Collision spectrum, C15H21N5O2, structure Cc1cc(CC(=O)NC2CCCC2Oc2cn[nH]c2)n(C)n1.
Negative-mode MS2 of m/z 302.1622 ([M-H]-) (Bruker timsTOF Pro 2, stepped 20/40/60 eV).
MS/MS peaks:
      m/e Abundance
  82.0171        42
 107.0615        10
 109.0770         7
 134.0612        15
 135.0564        72
 137.0714         4
 149.0722         3
 159.0559         3
 166.0986       100
 177.0671        23
 192.0778        27
 217.0980         2
 218.1309         3
 258.1251        29
 302.1619        46
